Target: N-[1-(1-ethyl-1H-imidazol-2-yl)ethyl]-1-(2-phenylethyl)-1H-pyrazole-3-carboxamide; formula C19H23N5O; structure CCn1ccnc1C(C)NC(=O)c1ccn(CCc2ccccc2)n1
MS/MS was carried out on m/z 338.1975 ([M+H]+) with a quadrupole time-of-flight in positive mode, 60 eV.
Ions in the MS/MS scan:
MINOR (below 5%) | 107.0608 [C6H7N2+], 81.0446 [C4H5N2+], 69.0448 [C3H5N2+]
MODERATE (5-30%) | 108.0686 [C6H8N2+], 105.0703 [C8H9+]
MAJOR (above 30% of base peak) | 123.0922 [C7H11N2+], 95.0607 [C5H7N2+]
CCS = 185.5
